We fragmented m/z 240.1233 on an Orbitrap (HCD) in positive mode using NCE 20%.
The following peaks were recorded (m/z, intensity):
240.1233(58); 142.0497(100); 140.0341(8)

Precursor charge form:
[M+H]+
Neutral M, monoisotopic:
239.1158
Possible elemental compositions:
C12H17NO4 (+1.1 ppm), C10H19F2NOS (+2.0 ppm), C9H18FNO5 (-3.7 ppm), C7H18ClN5O2 (+4.7 ppm); 5 CHNOPSFCl formulas within 5 ppm
So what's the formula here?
C12H17NO4
Structure, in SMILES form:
Cc1cc2c(c(=O)[nH]1)OC(C(O)CC(C)C)O2
Best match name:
Dihydroisoflavipucine
List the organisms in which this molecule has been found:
Aspergillus terreus
